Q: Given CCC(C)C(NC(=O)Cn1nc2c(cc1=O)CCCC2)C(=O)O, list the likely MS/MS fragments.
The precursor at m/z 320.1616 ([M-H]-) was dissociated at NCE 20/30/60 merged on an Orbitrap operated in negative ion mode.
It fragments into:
Peak m/z  int
41.9979  14
82.0163  9
120.0807  3
130.0862  100
134.0597  5
136.0754  4
139.0867  12
141.1022  28
149.0706  31
156.0652  16
163.0863  9
191.0812  10
320.1596  97
